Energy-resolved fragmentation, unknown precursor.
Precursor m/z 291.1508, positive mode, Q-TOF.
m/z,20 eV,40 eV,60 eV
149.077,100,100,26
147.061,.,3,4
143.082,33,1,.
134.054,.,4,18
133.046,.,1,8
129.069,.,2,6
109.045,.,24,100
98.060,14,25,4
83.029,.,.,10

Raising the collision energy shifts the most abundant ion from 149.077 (C10H10F+) to 109.045 (C7H6F+).
Which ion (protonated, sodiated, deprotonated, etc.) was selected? [M+H]+. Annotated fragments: 149.077 C10H10F+; 143.082 C6H11N2O2+; 134.054 C9H7F+; 109.045 C7H6F+; 98.060 C5H8NO+. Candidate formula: C16H19FN2O2. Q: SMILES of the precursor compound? C1CCC(C(=O)NC2CCCc3cc(F)ccc32)NC1=O.
